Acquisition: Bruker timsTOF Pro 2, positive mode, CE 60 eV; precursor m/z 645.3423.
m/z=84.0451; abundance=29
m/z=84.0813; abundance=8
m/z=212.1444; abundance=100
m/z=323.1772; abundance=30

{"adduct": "[2M+H]+", "formula": "C20H22N2O2", "fragments": "323.1772 C20H23N2O2+, 212.1444 C15H18N+, 84.0451 C4H6NO+", "smiles": "O=C1CCC(C(=O)N2CCC(c3cccc4ccccc34)CC2)N1", "name": "5-[4-(naphthalen-1-yl)piperidine-1-carbonyl]pyrrolidin-2-one"}
